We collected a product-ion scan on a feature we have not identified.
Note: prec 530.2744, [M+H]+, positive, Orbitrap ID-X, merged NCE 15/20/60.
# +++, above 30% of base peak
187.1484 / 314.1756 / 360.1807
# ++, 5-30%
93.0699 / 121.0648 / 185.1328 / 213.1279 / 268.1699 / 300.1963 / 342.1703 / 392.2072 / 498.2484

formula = C29H39NO8
smiles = C(=CC=CC)C=CC(=O)OC1C(OC)C2=C(C(=O)N(C(CCC(=O)O)C(=O)O)C2)C2(C)CCCC(C)(C)C12
